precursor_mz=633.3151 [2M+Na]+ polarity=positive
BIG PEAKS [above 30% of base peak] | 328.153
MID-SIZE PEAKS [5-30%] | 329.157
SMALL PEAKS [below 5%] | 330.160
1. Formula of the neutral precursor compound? C17H23NO4
2. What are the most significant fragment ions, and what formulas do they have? 328.153 C17H23NNaO4+
3. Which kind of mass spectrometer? Bruker timsTOF Pro 2
4. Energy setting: 40 eV
5. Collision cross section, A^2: 248.7
